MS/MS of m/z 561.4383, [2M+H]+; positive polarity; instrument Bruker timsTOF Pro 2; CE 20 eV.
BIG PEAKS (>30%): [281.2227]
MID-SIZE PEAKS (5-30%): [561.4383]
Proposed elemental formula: C16H28N2O2
Formula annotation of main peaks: 281.2227 C16H29N2O2+
